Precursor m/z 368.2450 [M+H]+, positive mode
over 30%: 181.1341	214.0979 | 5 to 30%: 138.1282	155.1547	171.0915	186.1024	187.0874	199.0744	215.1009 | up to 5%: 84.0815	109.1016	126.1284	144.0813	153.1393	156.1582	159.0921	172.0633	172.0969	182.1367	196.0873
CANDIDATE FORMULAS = C13H31ClFN9 (+0.6 ppm), C21H29N5O (+1.4 ppm), C18H30FN5O2 (-1.7 ppm), C16H29F4N5 (+4.9 ppm); 23 CHNOPSFCl formulas within 10 ppm
FORMULA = C21H29N5O
SMILES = Cc1ccc(-n2cc(NC(=O)N3CCC(C4CCNC4)CC3)cn2)c(C)c1
INSTRUMENT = Bruker timsTOF Pro 2
COLLISION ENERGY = 40 eV
CCS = 193.4
